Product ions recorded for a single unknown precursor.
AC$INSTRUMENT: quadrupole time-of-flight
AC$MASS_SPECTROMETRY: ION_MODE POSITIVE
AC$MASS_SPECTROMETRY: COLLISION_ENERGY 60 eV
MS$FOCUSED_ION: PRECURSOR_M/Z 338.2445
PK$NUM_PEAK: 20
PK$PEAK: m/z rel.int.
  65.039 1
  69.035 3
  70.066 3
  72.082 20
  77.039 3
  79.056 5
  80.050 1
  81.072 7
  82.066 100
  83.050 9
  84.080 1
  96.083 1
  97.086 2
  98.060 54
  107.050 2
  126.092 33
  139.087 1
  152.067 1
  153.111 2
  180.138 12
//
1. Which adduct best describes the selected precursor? [M+H]+
2. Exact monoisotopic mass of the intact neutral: 337.2365
3. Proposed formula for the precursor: C18H32N3O3+
4. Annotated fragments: 180.138 C11H18NO+, 126.092 C7H12NO+, 98.060 C5H8NO+, 82.066 C5H8N+, 72.082 C4H10N+
5. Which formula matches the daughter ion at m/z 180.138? C11H18NO+
6. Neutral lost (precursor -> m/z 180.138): C7H14N2O2
7. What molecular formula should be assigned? C18H31N3O3
8. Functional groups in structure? amide, alcohol, urea, piperidine, pyrrolidine
9. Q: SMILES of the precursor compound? O=C(CC1CCN(C(=O)NC2CCC(O)CC2)CC1)N1CCCC1
10. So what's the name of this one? 4-[2-oxo-2-(pyrrolidin-1-yl)ethyl]-N-[(1r,4r)-4-hydroxycyclohexyl]piperidine-1-carboxamide
